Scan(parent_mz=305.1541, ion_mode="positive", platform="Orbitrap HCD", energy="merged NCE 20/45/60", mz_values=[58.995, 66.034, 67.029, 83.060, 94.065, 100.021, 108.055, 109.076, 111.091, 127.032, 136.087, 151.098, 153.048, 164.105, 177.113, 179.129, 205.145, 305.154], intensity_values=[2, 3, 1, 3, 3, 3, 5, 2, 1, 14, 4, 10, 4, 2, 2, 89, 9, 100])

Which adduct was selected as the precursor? [M+H]+
Possible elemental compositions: C14H20N6S (-0.6 ppm), C8H19F3N6O3 (-0.8 ppm), C13H24N2O4S (+3.8 ppm); 15 CHNOPSFCl formulas within 5 ppm
Assigned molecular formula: C14H20N6S
